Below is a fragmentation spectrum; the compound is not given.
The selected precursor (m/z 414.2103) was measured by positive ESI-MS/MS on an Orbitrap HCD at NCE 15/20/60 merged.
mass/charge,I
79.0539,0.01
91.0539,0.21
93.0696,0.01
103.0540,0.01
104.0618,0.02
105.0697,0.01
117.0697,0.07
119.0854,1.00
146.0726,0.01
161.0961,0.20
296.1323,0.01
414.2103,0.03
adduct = [M+H]+
formula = C24H31NO3S
smiles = CCc1ccc(CN(C(=O)c2ccc(C(C)(C)C)cc2)C2CCS(=O)(=O)C2)cc1
